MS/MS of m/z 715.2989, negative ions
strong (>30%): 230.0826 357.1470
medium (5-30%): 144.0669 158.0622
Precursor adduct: [2M-H]-. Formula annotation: C19H22N2O5. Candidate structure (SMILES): O=C(O)CC1CN(C(=O)CCCc2ncc(-c3ccccc3)o2)CCO1. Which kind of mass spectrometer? Bruker timsTOF Pro 2. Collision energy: stepped 20/40/60 eV. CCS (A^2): 256.1.
